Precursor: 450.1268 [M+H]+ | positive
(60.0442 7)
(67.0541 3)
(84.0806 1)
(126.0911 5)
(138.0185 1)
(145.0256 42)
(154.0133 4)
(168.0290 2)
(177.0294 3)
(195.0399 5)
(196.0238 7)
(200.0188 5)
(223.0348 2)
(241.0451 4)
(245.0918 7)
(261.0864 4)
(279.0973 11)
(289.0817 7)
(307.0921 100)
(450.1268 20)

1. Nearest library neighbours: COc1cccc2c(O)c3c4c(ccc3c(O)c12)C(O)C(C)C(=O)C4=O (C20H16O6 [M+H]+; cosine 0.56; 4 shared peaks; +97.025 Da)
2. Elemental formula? C21H18F3N3O5
3. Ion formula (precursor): C21H19F3N3O5+
4. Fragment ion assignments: 289.0817 C14H13N2O5+, 245.0918 C13H13N2O3+, 60.0442 C2H6NO+
5. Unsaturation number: 13
6. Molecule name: Bictegravir
7. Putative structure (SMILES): O=C(NCc1c(F)cc(F)cc1F)c1cn2c(c(O)c1=O)C(=O)N1C3CCC(C3)OC1C2
8. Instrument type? Orbitrap ID-X
9. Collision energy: NCE 20/45/60 merged
